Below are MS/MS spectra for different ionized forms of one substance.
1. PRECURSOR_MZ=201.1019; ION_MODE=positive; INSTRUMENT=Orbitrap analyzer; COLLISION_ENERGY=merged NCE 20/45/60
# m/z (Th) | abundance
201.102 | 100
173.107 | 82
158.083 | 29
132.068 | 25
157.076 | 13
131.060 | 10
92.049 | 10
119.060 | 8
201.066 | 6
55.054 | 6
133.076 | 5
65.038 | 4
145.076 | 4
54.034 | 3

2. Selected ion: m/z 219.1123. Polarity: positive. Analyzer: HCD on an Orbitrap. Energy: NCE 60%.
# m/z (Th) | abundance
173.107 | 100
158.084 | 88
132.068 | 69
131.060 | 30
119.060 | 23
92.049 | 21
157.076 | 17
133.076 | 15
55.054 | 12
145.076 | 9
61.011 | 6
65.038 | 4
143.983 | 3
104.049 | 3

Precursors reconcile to 218.1052 from 201.1019 as [M+H-H2O]+, 218.1050 from 219.1123 as [M+H]+.
Question: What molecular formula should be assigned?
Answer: C12H14N2O2
Question: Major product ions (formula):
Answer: from the [M+H-H2O]+ precursor, 173.107 C11H13N2+, 158.083 C10H10N2+, 157.076 C10H9N2+, 132.068 C8H8N2+, 131.060 C8H7N2+
Question: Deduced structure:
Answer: CC(C)(Cc1nc2ccccc2[nH]1)C(=O)O
Question: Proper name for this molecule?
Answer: 3-(1H-1,3-benzodiazol-2-yl)-2,2-dimethylpropanoic acid
